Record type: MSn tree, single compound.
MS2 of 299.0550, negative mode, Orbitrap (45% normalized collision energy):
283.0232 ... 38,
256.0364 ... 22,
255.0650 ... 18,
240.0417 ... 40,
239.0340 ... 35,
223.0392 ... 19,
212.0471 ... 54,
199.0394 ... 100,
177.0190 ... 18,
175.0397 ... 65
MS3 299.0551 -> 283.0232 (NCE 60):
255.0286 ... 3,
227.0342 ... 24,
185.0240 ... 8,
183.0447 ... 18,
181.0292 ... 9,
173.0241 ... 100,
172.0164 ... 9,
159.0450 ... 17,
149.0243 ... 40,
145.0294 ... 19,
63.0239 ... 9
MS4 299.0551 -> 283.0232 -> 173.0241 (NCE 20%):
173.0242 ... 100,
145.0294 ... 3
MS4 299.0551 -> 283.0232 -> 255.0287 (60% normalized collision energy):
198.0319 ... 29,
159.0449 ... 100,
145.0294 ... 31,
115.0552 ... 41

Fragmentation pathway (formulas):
C16H11O6- -(CH4)-> C15H7O6- -(C5H2O3)-> C10H5O3-
C16H11O6- -(CH4)-> C15H7O6- -(CO)-> C14H7O5-
adduct: [M-H]-
formula: C16H12O6
np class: Shikimates and Phenylpropanoids > Isoflavonoids
name: Barpisoflavone A
smiles: Oc1cc(O)ccc1-c1coc2cc(O)cc(OC)c2c1=O
reported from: Phaseolus coccineus, Lupinus luteus
